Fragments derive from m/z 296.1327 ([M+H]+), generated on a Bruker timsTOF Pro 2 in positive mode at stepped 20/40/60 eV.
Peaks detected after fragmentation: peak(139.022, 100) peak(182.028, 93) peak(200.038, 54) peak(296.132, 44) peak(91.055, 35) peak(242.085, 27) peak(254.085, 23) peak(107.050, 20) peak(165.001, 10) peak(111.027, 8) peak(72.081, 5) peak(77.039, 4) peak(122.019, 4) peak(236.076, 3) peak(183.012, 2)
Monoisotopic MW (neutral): 295.1242. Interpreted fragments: 254.085 C12H16NO3S+; 242.085 C11H16NO3S+; 200.038 C8H10NO3S+; 182.028 C8H8NO2S+; 165.001 C8H5O2S+; 139.022 C7H7OS+; 111.027 C6H7S+; 91.055 C7H7+. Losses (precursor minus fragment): C3H6 (propene) to 254.085. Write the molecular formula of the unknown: C15H21NO3S. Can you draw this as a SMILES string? C=CC(C)NC(=O)Cc1ccc(S(=O)(=O)C(C)C)cc1.
